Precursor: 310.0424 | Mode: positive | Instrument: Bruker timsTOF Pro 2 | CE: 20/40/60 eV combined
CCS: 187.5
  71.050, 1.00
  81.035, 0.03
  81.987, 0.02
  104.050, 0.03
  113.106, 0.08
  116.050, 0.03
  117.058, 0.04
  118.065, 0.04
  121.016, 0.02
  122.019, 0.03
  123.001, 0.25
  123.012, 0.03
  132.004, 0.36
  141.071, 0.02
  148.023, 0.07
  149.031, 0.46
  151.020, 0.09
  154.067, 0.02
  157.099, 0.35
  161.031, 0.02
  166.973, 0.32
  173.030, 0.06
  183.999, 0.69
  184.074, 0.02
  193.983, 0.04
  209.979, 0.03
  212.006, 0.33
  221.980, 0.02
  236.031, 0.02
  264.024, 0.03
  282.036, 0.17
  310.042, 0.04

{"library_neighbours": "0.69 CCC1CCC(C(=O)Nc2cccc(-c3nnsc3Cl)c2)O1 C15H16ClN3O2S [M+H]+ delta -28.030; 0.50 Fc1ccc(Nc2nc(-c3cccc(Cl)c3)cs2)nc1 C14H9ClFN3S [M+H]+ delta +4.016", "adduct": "[M+H]+", "formula": "C13H12ClN3O2S", "fragments": "212.006 C8H7ClN3S+; 117.058 C8H7N+; 71.050 C4H7O+", "rdbe": "9", "smiles": "O=C(Nc1cccc(-c2nnsc2Cl)c1)C1CCCO1", "name": "N-[3-(5-chloro-1,2,3-thiadiazol-4-yl)phenyl]oxolane-2-carboxamide"}
